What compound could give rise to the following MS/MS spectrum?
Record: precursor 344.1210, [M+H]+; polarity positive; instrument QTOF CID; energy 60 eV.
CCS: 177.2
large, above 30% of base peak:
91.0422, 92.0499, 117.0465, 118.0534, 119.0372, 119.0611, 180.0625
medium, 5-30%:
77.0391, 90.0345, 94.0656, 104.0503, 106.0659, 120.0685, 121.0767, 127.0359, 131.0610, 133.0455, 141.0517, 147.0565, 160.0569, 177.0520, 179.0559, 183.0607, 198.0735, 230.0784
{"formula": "C18H15F2N3O2", "name": "5-(2,5-difluorophenyl)-1-{imidazo[1,5-a]pyridine-6-carbonyl}pyrrolidin-3-ol", "smiles": "O=C(c1ccc2cncn2c1)N1CC(O)CC1c1cc(F)ccc1F"}
